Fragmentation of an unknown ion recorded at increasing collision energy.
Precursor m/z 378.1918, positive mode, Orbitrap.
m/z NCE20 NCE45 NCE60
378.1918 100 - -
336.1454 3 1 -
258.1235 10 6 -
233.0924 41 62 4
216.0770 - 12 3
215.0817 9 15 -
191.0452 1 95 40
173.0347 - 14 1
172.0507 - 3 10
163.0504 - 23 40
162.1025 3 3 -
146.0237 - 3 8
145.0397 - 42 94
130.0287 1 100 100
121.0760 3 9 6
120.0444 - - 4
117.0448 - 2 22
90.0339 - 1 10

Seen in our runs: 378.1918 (C21H24N5O2+) tops the low-energy scan, 130.0287 (C8H4NO+) tops the high-energy scan.
Q: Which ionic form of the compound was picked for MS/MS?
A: [M+H]+
Q: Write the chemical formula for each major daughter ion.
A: 216.0770 C11H10N3O2+, 215.0817 C12H11N2O2+, 173.0347 C9H5N2O2+, 145.0397 C8H5N2O+, 130.0287 C8H4NO+, 117.0448 C7H5N2+, 90.0339 C6H4N+
Q: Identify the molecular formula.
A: C21H23N5O2
Q: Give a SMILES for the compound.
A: CC(C)n1nc(C(=O)N2CCN(c3ccccn3)CC2)c2ccccc2c1=O
